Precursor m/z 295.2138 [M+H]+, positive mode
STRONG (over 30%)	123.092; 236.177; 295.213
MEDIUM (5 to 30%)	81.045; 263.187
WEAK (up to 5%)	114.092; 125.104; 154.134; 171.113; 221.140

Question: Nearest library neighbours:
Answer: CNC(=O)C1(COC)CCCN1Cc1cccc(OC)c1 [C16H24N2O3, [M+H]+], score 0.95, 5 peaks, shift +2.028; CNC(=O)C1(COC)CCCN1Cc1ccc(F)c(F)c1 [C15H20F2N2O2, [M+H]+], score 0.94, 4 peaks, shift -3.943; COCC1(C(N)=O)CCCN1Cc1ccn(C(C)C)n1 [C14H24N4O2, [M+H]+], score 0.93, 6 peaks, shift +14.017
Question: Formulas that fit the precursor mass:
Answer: C12H27FN4O3 (-0.7 ppm), C15H26N4O2 (+3.2 ppm), C8H23FN10O (+8.5 ppm); 10 CHNOPSFCl formulas within 10 ppm
Question: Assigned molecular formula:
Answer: C15H26N4O2
Question: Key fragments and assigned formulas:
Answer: 263.187 C14H23N4O+, 236.177 C13H22N3O+, 123.092 C7H11N2+, 114.092 C6H12NO+, 81.045 C4H5N2+
Question: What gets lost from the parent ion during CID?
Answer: CH4O (methanol) to 263.187
Question: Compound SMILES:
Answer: CNC(=O)C1(COC)CCCN1Cc1ccn(C(C)C)n1
Question: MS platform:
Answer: Bruker timsTOF Pro 2
Question: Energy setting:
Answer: 20 eV
Question: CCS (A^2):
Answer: 170.7
